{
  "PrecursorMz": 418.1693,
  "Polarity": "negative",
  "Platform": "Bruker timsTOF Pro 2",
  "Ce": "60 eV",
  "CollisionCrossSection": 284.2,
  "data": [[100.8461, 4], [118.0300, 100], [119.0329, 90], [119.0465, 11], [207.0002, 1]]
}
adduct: [M+Cl]-
neutral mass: 383.2009
formula: C22H26FN3O2
fragments: 118.0300 C7H4NO-
smiles: CC(=O)NCC1CCCN(C(C(=O)Nc2ccc(F)cc2)c2ccccc2)C1
